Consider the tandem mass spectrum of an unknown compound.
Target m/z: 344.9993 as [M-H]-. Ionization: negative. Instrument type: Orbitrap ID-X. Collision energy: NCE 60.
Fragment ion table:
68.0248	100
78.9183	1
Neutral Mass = 346.0065
Formula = C14H11BrN4O2
Groups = amide; benzene ring; furan; aryl bromide
Smiles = O=C(Nc1ccc(Cn2cncn2)cc1)c1ccc(Br)o1
